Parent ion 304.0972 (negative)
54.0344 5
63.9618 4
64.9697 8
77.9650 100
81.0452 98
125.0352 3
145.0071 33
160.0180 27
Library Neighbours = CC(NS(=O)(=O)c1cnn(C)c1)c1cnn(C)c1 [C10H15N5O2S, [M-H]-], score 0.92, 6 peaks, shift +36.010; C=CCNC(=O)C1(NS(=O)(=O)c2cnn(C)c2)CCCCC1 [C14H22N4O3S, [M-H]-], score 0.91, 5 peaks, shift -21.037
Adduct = [M-H]-
Neutral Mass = 305.1045
Candidate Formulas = C11H19N3O5S (-0.2 ppm), C11H16F5NO3 (-1.8 ppm), C13H20ClNO5 (+4.8 ppm); 24 CHNOPSFCl formulas within 5 ppm
Formula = C11H19N3O5S
Fragments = 160.0180 C4H6N3O2S-; 145.0071 C4H5N2O2S-; 125.0352 C5H5N2O2-; 81.0452 C4H5N2-; 77.9650 NO2S-; 64.9697 HO2S-; 63.9618 O2S-; 54.0344 C3H4N-
Groups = carboxylic acid, alcohol, sulfonamide, pyrazole
Smiles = CC(C)C(C)(O)CNS(=O)(=O)c1cnn(CC(=O)O)c1
Instrument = Orbitrap ID-X
Collision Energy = NCE 60
